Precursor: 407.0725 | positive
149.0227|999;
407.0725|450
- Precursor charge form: [M+H]+
- Formula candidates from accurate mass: C18H18N2O5S2 (-1.2 ppm), C12H20ClF5O5S (+3.0 ppm), C22H16ClN2O2P (+3.5 ppm), C9H18F4N2O9S (-4.2 ppm), C11H16F2N2O12 (-4.7 ppm); 129 CHNOPSFCl formulas within 5 ppm
- Elemental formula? C18H18N2O5S2
- SMILES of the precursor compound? c1(S(=O)(=O)NC2CC3CC2CN3C(=O)c2ccc3c(c2)OCO3)cccs1
- Instrument: Orbitrap ID-X
- CE: NCE 20%
